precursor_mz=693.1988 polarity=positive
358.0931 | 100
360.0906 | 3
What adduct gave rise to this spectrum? [2M+Na]+
Determine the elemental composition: C16H18ClN3O3
Which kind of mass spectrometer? Bruker timsTOF Pro 2
Energy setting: 40 eV
Collision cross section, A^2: 237.4
